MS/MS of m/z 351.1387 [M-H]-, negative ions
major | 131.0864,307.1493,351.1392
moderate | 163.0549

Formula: C17H24N2O4S
Smiles: CN(CC1CC1)S(=O)(=O)N1CC(C(=O)O)C(c2cccc(C)c2)C1
Name: rac-(3R,4S)-1-[(cyclopropylmethyl)(methyl)sulfamoyl]-4-(3-methylphenyl)pyrrolidine-3-carboxylic acid
Instrument: Bruker timsTOF Pro 2
Collision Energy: 20 eV
Ccs: 184.9
